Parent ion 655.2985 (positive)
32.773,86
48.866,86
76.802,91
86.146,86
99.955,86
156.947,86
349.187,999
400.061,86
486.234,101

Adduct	[2M+Na]+
Neutral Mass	316.1535
Formula	C16H20N4O3
Rdbe	9
Instrument	Bruker timsTOF Pro 2
Collision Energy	20/40/60 eV combined
Ccs	237.4
